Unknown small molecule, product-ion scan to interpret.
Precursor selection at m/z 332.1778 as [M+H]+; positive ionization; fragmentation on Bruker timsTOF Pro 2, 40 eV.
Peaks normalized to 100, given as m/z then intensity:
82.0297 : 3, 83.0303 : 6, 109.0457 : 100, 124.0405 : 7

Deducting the [M+H]+ adduct from the precursor gives 332.1778 - 1.0073 = 331.1705 Da.
Elemental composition C18H22FN3O2 (+2.8 ppm, RDBE 9), picked from 37 formulas within 10 ppm.
Sub-formulas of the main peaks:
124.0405 C6H6NO2+, loss of C12H17FN2
109.0457 C7H6F+, loss of C11H17N3O2; fluorobenzyl
So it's Cc1noc(C)c1C(=O)N1CCCN(Cc2ccc(F)cc2)CC1, which fits C18H22FN3O2.
